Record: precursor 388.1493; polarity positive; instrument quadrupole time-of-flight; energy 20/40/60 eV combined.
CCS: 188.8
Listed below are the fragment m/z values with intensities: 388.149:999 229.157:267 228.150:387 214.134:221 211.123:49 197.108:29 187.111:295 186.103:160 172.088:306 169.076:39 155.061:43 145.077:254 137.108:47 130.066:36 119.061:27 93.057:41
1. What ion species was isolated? [M+H]+
2. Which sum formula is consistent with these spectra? C20H22FN3O2S
3. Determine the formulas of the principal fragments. 228.150 C14H18N3+; 214.134 C13H16N3+; 211.123 C14H15N2+; 155.061 C10H7N2+; 137.108 C8H13N2+
4. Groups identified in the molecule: sulfonamide; benzene ring; pyrazole; aryl fluoride
5. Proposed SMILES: Cc1c(C(C)(C)C)nn(-c2ccccc2)c1NS(=O)(=O)c1ccc(F)cc1
